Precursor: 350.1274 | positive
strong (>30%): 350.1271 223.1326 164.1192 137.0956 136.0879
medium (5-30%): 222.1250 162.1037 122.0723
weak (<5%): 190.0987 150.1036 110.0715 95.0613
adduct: [M+H]+
formula: C17H20ClN3O3
smiles: COC(=O)C1CCc2nnc(C(C)Oc3cccc(Cl)c3)n2CC1
name: methyl 3-[1-(3-chlorophenoxy)ethyl]-5H,6H,7H,8H,9H-[1,2,4]triazolo[4,3-a]azepine-7-carboxylate
instrument: Bruker timsTOF Pro 2
collision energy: 20/40/60 eV combined
ccs: 182.1
